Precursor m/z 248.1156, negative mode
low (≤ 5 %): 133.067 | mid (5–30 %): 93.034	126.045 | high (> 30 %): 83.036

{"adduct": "[M-H]-", "formula": "C11H15N5O2", "smiles": "NC(=O)c1[nH]nnc1NC(=O)CC1=CCCCC1", "instrument": "Bruker timsTOF Pro 2", "collision_energy": "60 eV", "ccs": "168.7"}
